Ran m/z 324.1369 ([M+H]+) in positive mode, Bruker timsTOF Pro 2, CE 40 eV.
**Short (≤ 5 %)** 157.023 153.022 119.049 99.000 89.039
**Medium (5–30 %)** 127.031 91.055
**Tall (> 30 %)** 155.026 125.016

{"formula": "C17H22ClNO3", "diagnostic_ions": "125.016 = chlorobenzyl; 91.055 = benzyl/tropylium", "smiles": "COc1ccc(Cl)cc1CN1C(C(=O)O)CC2CCCCC21"}
